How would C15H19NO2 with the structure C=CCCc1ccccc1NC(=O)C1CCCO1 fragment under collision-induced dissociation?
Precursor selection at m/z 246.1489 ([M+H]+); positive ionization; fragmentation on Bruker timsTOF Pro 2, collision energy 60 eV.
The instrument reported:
M [5-30%]	117.058
S [above 30% of base peak]	77.039 91.055 104.050 106.066 128.051 130.066 132.046
